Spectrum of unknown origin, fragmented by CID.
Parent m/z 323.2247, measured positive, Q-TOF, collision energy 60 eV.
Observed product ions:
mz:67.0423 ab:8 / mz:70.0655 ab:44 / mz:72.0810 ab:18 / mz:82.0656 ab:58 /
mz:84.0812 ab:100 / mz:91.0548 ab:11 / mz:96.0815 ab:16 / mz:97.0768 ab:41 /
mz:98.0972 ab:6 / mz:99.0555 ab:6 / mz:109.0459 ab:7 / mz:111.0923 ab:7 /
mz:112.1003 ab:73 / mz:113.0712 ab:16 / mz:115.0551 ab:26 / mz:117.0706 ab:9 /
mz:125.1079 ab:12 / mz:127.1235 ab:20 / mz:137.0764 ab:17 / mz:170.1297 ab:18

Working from [M+H]+: M = 323.2247 - 1.0073 = 322.2174 Da.
15 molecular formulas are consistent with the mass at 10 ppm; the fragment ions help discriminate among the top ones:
C17H27FN4O +1.7 ppm, 100%
C14H28F2N4O2 -1.9 ppm, 86%
C20H26N4 +5.2 ppm, 88%
C17H30N4S -5.3 ppm, 88%
m/z 170.1297 is explained by C17H27FN4O as C8H16N3O+; no subformula of C20H26N4 matches it.
Top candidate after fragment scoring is C17H27FN4O at +1.7 ppm with RDBE 6.
Candidate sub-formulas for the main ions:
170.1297 C8H16N3O+, loss of C9H12FN
127.1235 C7H15N2+, loss of C10H13FN2O
112.1003 C6H12N2+, loss of C11H16FN2O
97.0768 C5H9N2+, loss of C12H19FN2O
84.0812 C5H10N+, loss of C12H18FN3O
82.0656 C5H8N+, loss of C12H20FN3O
70.0655 C4H8N+, loss of C13H20FN3O
These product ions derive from Cc1cc(F)ccc1CCNC(=O)NCC1CN(C)CCN1C, molecular formula C17H27FN4O.
